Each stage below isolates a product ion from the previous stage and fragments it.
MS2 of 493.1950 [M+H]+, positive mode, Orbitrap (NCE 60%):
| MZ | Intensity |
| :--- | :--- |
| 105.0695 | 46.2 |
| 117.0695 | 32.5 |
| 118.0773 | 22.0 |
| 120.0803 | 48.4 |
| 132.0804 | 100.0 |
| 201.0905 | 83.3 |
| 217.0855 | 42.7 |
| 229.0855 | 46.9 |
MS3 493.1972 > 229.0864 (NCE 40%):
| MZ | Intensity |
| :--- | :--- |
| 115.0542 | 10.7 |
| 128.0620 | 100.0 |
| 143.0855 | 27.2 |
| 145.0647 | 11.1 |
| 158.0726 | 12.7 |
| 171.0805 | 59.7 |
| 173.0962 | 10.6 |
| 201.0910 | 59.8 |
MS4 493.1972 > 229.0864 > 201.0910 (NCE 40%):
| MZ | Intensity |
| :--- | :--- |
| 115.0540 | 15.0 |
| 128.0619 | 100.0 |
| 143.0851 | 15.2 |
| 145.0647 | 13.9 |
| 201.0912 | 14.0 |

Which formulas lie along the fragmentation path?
C27H29N2O7+ -(C13H16N2O4)-> C14H13O3+ -(CO)-> C13H13O2+
FORMULA	C27H28N2O7
SMILES	Cc1c(OCC(=O)NC(Cc2ccccc2)C(=O)NCCC(=O)O)ccc2c3c(c(=O)oc12)CCC3
NAME	EiM07-17364
